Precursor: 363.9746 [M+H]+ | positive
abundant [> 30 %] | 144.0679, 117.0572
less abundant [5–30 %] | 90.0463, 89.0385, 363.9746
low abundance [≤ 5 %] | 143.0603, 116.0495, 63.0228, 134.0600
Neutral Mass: 362.9677
Formula: C14H10BrN3O2S
Rdbe: 11
Smiles: O=S(=O)(Nc1cccc2cccnc12)c1cncc(Br)c1
Instrument: Orbitrap ID-X, MSn scans merged into one pseudo-MS2
Collision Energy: NCE 20/30/40/60 merged
